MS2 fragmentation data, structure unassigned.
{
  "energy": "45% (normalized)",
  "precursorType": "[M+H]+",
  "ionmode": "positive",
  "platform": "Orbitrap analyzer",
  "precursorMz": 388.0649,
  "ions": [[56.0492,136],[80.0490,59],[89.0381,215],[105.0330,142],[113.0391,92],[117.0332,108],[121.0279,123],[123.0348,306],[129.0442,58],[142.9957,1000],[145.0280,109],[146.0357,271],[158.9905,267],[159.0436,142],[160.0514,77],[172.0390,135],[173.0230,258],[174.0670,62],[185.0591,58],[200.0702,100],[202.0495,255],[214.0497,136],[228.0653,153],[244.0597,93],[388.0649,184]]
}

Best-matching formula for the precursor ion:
C19H15FNO5S+
Give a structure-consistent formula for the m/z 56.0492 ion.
C3H6N+
The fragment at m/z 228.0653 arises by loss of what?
C6H5FO2S
Neutral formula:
C19H14FNO5S
Rings/DBs:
13
Which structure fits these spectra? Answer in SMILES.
O=C(c1cc(=O)c2ccccc2o1)N1CC(S(=O)(=O)c2ccc(F)cc2)C1
